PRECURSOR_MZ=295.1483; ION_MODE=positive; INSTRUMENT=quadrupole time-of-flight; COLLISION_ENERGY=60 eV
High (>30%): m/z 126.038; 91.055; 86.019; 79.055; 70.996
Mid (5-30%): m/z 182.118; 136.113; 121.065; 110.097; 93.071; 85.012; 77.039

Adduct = [M+H]+
Formula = C15H22N2O2S
Name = 2-[(4,5-dimethyl-1,3-thiazol-2-yl)methyl]-2-azaspiro[4.4]nonane-4-carboxylic acid
Smiles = C(=O)(O)C1CN(Cc2nc(C)c(C)s2)CC12CCCC2
